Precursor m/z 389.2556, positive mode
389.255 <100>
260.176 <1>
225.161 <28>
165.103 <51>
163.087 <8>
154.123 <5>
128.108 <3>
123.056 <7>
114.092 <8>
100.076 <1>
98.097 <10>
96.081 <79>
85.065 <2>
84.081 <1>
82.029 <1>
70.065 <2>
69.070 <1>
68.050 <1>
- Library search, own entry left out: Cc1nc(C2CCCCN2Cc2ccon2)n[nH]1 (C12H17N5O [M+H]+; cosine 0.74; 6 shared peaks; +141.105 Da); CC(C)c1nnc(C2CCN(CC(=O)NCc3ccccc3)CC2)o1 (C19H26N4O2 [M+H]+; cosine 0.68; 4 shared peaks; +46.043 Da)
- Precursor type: [M+H]+
- Exact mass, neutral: 388.2474
- Possible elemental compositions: C21H32N4O3 (+2.3 ppm), C11H30F2N10O3 (+3.3 ppm), C18H36N4O3S (-6.4 ppm), C18H33F5N2O (-7.7 ppm), C21H37FO3S (+9.2 ppm); 33 CHNOPSFCl formulas within 10 ppm
- Determine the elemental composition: C21H32N4O3
- Precursor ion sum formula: C21H33N4O3+
- What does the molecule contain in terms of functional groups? amide, tertiary amine, pyridine, pyrrolidine
- Enter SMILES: c1(N2CCCC2)ncccc1OC1CCN(C(C)C(=O)NCC2CCCO2)C1
- MS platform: Bruker timsTOF Pro 2
- Collision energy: stepped 20/40/60 eV
- Collision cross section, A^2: 192.1
